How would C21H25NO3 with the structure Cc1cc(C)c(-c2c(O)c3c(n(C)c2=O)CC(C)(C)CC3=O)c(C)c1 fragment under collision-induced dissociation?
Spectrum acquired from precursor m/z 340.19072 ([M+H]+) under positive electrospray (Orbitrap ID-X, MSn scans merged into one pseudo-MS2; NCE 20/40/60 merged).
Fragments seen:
55.05416 361 C4H7+
83.04899 687 C5H7O+
91.05411 205
124.11192 390
133.10103 562
180.10186 882 C10H14NO2+
284.20108 377 C19H26NO+
340.19044 999 C21H26NO3+
